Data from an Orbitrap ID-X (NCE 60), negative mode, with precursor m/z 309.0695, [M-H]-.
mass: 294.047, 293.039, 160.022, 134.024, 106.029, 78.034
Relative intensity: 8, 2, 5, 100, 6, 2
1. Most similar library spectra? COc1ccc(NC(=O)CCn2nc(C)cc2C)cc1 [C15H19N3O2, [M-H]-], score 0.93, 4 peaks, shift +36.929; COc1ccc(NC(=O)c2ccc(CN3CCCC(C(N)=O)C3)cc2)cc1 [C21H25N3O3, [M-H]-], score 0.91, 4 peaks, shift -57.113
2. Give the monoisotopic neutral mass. 310.0776
3. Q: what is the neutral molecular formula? C17H14N2O2S
4. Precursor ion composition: C17H13N2O2S-
5. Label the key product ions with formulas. 294.047 C16H10N2O2S-, 134.024 C7H4NO2-, 106.029 C6H4NO-
6. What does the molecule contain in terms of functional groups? amide, methoxy, benzene ring, pyridine, thiophene
7. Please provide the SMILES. c1cc(-c2ccc(C(=O)Nc3ccc(OC)cc3)cn2)cs1
8. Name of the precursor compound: N-(4-METHOXYPHENYL)-6-(THIOPHEN-3-YL)PYRIDINE-3-CARBOXAMIDE
